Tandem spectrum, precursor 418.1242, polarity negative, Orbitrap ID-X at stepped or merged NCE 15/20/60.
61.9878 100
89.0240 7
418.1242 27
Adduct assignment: [M+Cl]-. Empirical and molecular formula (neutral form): C22H25NO3S. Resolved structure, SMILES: Cc1cccc(C2(NC(=O)C3CCS(=O)(=O)c4ccccc43)CCCC2)c1.
